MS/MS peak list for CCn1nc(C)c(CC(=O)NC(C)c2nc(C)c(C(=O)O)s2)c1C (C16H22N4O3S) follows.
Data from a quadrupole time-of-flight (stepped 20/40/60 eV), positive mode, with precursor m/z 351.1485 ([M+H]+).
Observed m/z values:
(109.0770, 46) (126.0384, 8) (137.1085, 100) (165.1034, 12) (170.0281, 25) (182.1296, 7) (187.0551, 3) (208.1448, 2) (307.1598, 4) (333.1388, 2) (351.1492, 83)
CCS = 184.6
